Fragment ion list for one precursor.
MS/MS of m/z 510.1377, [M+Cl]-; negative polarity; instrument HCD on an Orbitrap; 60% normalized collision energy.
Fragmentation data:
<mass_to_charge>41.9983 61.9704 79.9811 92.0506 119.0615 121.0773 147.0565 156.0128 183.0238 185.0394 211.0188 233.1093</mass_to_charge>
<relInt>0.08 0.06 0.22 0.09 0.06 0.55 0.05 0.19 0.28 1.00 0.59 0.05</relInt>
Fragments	156.0128 C6H6NO2S-; 121.0773 C7H9N2-; 79.9811 H2NO2S-
Formula	C25H25N5O3S
Smiles	NS(=O)(=O)c1cccc(CNC(=O)NCc2cn(Cc3ccccc3)nc2-c2ccccc2)c1
